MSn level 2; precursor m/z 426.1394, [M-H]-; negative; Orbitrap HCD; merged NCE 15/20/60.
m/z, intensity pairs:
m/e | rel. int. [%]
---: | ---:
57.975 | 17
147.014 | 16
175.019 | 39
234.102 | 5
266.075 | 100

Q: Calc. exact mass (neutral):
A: 427.1467
Q: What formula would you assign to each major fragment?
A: 266.075 C15H12N3S-
Q: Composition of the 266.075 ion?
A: C15H12N3S-
Q: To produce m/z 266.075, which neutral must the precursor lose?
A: C9H8N2O
Q: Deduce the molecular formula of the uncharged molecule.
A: C24H21N5OS
Q: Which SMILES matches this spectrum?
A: Cc1[nH]c(=O)c(C#N)c(C)c1CSc1nnc(-c2ccccc2)n1Cc1ccccc1
